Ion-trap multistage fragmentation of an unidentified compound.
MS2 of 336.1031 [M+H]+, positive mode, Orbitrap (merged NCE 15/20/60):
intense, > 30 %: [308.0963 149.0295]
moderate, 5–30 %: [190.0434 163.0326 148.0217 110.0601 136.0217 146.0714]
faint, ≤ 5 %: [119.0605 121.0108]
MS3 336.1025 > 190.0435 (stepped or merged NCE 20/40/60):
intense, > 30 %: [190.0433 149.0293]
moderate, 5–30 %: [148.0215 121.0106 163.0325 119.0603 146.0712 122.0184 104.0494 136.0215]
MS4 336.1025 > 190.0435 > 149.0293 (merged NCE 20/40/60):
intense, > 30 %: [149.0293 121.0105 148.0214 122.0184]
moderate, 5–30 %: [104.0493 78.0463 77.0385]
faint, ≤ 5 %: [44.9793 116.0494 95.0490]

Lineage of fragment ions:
C16H14N7S+ -(C7H6N4)-> C9H8N3S+ -(CHN2)-> C8H7NS+
FORMULA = C16H13N7S
SMILES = c1(Nc2ncccc2C)nc(-c2cccc(-n3cnnn3)c2)cs1
